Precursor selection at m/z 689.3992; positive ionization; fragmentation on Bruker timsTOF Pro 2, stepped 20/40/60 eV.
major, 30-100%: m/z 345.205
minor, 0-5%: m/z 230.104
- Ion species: [2M+H]+
- Theoretical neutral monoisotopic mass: 344.1961
- Give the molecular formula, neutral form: C17H24N6O2
- Proposed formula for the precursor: C34H49N12O4+
- Formula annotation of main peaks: 230.104 C11H12N5O+
- Deduced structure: CC(NC(=O)C1CCN(c2ccc3nncn3n2)CC1)C1CCCO1
- Compound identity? N-[1-(oxolan-2-yl)ethyl]-1-{[1,2,4]triazolo[4,3-b]pyridazin-6-yl}piperidine-4-carboxamide
